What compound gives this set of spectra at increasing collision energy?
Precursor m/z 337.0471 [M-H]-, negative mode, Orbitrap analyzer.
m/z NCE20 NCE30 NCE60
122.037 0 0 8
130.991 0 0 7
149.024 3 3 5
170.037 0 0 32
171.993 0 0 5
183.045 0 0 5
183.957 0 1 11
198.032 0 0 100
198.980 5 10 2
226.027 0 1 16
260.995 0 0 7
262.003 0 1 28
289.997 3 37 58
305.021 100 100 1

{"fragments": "305.021 C15H10ClO5-, 289.997 C14H7ClO5-, 262.003 C13H7ClO4-, 198.980 C8H4ClO4-, 183.957 C7HClO4-", "formula": "C16H15ClO6", "np_class": "Polyketides; Phloroglucinols", "smiles": "COc1cc(O)c(C(=O)c2c(C)cc(O)cc2OC)c(O)c1Cl", "name": "Griseophenone B"}
